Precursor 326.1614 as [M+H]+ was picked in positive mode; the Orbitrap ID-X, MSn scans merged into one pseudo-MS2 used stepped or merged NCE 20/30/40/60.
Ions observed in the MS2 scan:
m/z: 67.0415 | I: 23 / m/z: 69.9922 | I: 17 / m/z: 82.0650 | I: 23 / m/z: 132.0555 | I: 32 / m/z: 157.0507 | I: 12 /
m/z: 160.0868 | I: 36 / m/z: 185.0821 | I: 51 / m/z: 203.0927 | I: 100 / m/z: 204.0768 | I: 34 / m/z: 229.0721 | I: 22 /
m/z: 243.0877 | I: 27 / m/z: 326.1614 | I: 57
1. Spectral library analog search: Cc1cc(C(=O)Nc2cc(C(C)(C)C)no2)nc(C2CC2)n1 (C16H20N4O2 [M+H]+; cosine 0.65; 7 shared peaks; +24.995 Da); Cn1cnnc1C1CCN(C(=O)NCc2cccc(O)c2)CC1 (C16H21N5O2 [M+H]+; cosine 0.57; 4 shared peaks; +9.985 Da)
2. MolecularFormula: C17H19N5O2
3. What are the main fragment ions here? 203.0927 C10H11N4O+, 185.0821 C10H9N4+, 160.0868 C9H10N3+
4. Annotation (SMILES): CC(C)(C)c1cc(NC(=O)c2ccc3nc(C4CC4)cn3n2)on1
